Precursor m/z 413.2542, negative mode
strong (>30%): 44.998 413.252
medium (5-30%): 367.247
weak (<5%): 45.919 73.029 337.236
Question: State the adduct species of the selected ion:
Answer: [M+HCOO]-
Question: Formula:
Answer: C21H36O5
Question: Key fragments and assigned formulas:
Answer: 367.247 C21H35O5-
Question: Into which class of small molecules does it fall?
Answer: Lipids and lipid-like molecules > Steroids and steroid derivatives > Hydroxysteroids
Question: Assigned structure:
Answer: CC12CCC(O)CC1CCC1C2C(O)CC2(C)C1CCC2(O)C(O)CO
Question: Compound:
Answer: Cortol
Question: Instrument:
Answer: Orbitrap ID-X
Question: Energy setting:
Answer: merged NCE 20/30/60
